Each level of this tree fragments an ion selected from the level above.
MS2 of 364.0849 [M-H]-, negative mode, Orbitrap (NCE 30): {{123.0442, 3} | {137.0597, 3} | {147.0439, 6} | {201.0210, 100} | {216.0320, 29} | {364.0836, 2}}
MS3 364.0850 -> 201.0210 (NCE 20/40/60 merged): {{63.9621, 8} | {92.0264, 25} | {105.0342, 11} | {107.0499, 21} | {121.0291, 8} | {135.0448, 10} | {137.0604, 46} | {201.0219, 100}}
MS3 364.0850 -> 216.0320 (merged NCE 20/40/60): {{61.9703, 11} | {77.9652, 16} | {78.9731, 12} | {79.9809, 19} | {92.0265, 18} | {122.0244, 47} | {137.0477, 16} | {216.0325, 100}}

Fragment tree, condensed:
C17H18NO6S- -(C9H8O2)-> C8H10NO4S-
Q: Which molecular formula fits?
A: C17H19NO6S
Q: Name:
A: N-[(2,5-dimethoxyphenyl)sulfonyl]phenylalanine
Q: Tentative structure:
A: COc1ccc(OC)c(S(=O)(=O)NC(Cc2ccccc2)C(=O)O)c1
